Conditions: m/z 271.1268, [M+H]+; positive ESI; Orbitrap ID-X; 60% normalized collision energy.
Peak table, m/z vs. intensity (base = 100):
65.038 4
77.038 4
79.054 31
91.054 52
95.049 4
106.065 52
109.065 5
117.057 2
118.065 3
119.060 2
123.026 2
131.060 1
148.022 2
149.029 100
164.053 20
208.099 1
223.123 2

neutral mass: 270.1191
precursor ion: C16H19N2S+
fragments: 149.029 C8H7NS+; 106.065 C7H8N+; 91.054 C7H7+
diagnostic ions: 77.038 = phenyl
formula: C16H18N2S
rdbe: 9
groups: aniline nitrogen, thioether, benzene ring
smiles: CSC(=Nc1ccc(C)cc1)Nc1ccc(C)cc1
